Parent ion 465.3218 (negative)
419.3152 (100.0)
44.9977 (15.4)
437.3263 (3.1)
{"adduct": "[M+HCOO]-", "neutral_mass": "420.3240", "formula": "C26H44O4", "fragments": "419.3152 C26H43O4-; 44.9977 CHO2-", "class": "Lipids and lipid-like molecules > Steroids and steroid derivatives > Bile acids, alcohols and derivatives", "smiles": "CCC1C(O)C2C3CCC(C(C)CCC(=O)O)C3(C)CCC2C2(C)CCC(O)CC12", "name": "Obeticholic acid", "instrument": "Orbitrap ID-X", "collision_energy": "NCE 20"}
